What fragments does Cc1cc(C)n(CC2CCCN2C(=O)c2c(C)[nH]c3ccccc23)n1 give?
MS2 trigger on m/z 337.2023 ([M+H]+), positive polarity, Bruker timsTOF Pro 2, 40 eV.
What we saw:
major: [158.0605 [C10H8NO+]]
moderate: [84.0813 [C5H10N+]; 130.0657 [C9H8N+]; 180.1505 [C10H18N3+]; 241.1344 [C15H17N2O+]]
Collision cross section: 183.2
